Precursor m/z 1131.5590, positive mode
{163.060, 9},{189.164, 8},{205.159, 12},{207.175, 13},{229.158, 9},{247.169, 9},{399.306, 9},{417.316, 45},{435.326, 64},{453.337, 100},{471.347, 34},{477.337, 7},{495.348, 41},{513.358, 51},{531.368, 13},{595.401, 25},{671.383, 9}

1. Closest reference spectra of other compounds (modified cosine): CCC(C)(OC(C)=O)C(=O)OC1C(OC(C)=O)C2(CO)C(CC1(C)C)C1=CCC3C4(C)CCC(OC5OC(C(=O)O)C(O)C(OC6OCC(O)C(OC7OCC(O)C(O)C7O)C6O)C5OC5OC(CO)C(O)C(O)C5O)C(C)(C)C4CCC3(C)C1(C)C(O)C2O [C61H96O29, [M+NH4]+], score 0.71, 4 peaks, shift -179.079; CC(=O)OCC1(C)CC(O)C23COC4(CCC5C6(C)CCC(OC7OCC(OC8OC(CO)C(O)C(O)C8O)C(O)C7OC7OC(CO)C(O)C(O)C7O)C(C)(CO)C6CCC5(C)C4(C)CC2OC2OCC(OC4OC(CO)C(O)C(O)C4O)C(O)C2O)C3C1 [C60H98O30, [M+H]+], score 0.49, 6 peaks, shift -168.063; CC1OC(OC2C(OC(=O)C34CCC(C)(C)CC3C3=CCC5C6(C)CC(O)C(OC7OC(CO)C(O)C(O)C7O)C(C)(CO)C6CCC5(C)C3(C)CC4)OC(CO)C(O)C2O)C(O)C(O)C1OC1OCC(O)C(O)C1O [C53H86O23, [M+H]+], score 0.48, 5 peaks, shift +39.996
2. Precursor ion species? [M+H]+
3. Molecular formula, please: C55H86O24
4. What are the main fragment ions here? 595.401 C37H55O6+, 531.368 C32H51O6+, 513.358 C32H49O5+, 495.348 C32H47O4+, 471.347 C30H47O4+, 163.060 C6H11O5+
5. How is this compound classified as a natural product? Terpenoids / Triterpenoids / Oleanane triterpenoids
6. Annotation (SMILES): CC=C(C)C(=O)OC1C(O)C2(COC(C)=O)C(O)CC3(C)C(=CCC4C5(C)CCC(OC6OC(C(=O)O)C(OC7OC(CO)C(O)C(O)C7O)C(O)C6OC6OC(CO)C(O)C(O)C6O)C(C)(CO)C5CCC43C)C2CC1(C)C
7. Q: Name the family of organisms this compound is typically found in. Sapindaceae
8. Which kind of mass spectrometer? Orbitrap ID-X
9. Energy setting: NCE 15
